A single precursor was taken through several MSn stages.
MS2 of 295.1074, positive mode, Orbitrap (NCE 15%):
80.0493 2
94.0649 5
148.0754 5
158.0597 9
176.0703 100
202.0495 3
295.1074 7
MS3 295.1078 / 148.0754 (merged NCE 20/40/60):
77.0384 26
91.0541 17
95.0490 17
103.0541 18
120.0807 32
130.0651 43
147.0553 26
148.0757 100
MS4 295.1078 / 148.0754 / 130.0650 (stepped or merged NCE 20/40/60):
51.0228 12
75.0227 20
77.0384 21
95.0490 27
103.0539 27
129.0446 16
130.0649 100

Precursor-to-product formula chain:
C17H15N2O3+, minus C8H5NO2 gives C9H10NO+, minus H2O gives C9H8N+
What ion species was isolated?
[M+H-H2O]+
Formula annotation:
C17H16N2O4
Elucidated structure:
O=C(NCC(O)c1ccc(-c2ccco2)o1)Nc1ccccc1
